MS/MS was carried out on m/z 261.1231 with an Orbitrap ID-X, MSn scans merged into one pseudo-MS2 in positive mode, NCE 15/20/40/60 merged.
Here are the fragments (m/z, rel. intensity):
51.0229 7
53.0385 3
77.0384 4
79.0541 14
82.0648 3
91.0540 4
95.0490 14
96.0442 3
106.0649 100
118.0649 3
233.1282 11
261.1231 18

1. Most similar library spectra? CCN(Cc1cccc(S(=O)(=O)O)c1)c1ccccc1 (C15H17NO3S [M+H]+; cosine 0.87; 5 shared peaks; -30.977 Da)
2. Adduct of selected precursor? [M+H]+
3. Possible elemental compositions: C14H16N2O3 (-1.0 ppm), C10H20F3O2P (+2.0 ppm), C7H16N8OS (-3.7 ppm); 11 CHNOPSFCl formulas within 5 ppm
4. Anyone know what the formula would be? C14H16N2O3
5. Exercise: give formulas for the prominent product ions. 106.0649 C7H8N+; 95.0490 C6H7O+; 79.0541 C6H7+
6. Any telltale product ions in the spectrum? 91.0540 = benzyl/tropylium; 77.0384 = phenyl
7. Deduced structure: O=C1CN(CC2CCC(=O)O2)Cc2ccccc2N1
